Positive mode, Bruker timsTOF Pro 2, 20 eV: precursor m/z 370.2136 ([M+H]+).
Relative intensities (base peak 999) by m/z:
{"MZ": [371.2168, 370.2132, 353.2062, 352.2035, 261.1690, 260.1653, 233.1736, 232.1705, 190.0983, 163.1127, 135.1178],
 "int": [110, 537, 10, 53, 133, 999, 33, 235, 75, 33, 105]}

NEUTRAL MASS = 369.2052
PRECURSOR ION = C21H28N3O3+
FORMULA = C21H27N3O3
RDBE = 10
GROUPS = amide; phenol; pyridine; pyrrolidine
SMILES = O=C(Nc1cnccc1O)C1CCCN1C(=O)C12CC3CC(CC(C3)C1)C2
